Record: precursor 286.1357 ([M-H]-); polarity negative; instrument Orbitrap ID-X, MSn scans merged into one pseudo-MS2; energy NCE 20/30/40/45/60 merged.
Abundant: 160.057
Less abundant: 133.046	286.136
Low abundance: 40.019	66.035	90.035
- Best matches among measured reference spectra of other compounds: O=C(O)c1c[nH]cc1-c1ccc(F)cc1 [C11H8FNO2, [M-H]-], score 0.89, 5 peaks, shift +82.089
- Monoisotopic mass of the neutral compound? 287.1434
- Based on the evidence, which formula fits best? C16H18FN3O
- Precursor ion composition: C16H17FN3O-
- What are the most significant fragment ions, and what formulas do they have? 160.057 C10H7FN-
- What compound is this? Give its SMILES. NC(CNC(=O)c1c[nH]cc1-c1ccc(F)cc1)C1CC1
